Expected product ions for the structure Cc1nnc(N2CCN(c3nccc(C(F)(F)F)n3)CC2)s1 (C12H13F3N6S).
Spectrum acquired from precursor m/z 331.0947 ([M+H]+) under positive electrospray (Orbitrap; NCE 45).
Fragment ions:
picco 42.0339 int. 2
picco 57.0447 int. 2
picco 74.0057 int. 2
picco 99.0010 int. 10
picco 101.0166 int. 2
picco 142.0432 int. 78
picco 168.0587 int. 3
picco 170.0525 int. 2
picco 190.0585 int. 100
picco 216.0742 int. 37
picco 288.0522 int. 6
picco 331.0941 int. 22
